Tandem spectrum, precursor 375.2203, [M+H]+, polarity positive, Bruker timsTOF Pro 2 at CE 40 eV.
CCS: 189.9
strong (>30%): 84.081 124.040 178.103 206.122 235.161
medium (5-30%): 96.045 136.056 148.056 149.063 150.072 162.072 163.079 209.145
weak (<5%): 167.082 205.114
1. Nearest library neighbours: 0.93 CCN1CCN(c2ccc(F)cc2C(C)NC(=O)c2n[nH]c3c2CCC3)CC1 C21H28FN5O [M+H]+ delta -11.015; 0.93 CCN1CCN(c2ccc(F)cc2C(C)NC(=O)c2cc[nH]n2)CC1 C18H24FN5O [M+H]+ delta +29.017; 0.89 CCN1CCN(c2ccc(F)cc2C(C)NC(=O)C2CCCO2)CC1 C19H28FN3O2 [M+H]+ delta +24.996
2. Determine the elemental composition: C20H27FN4O2
3. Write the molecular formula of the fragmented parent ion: C20H28FN4O2+
4. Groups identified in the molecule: amide, tertiary amine, aniline nitrogen, benzene ring, piperazine, aryl fluoride
5. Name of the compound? N-{1-[2-(4-ethylpiperazin-1-yl)-5-fluorophenyl]ethyl}-2,4-dimethyl-1,3-oxazole-5-carboxamide
6. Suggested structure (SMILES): CCN1CCN(c2ccc(F)cc2C(C)NC(=O)c2oc(C)nc2C)CC1
